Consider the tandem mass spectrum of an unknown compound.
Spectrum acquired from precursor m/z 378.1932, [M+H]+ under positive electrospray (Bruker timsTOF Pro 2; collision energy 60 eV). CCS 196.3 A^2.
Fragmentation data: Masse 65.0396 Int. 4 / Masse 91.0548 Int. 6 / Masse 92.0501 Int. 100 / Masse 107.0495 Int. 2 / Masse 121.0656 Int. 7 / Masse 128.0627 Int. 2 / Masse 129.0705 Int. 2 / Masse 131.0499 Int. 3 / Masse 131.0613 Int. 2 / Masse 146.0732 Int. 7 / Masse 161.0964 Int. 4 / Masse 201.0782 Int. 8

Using [M+H]+, the arithmetic 378.1932 - 1.0073 gives 377.1859 Da for M.
Against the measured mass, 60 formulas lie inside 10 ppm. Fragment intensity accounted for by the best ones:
C16H26F3N5S -0.5 ppm, 100%
C18H24FN5O3 -1.0 ppm, 100%
C21H23N5O2 +2.0 ppm, 100%
C19H28N3O3P -2.4 ppm, 100%
C16H24ClN9 +4.3 ppm, 100%
Both C21H23N5O2 and C16H24ClN9 annotate the same product ions, yet the formula is C21H23N5O2 (+2.0 ppm, RDBE 13).
Fragment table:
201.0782 C10H9N4O+, loss of C11H15NO
161.0964 C11H13O+, loss of C10H11N5O
121.0656 C8H9O+, loss of C13H15N5O
92.0501 C6H6N+, loss of C15H18N4O2
91.0548 C7H7+, loss of C14H17N5O2; benzyl/tropylium
65.0396 C5H5+, loss of C16H19N5O2
Fragment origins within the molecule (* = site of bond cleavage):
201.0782 *C(=O)Nc1ccnn1Cc1ccccn1
161.0964 *CCC(C*)c1ccc(OC)cc1
121.0656 *C(*)c1ccc(OC)cc1
92.0501 *Cc1ccccn1
On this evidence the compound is 3-(4-methoxyphenyl)-N-{1-[(pyridin-2-yl)methyl]-1H-pyrazol-5-yl}pyrrolidine-1-carboxamide (C21H23N5O2), SMILES COc1ccc(C2CCN(C(=O)Nc3ccnn3Cc3ccccn3)C2)cc1.
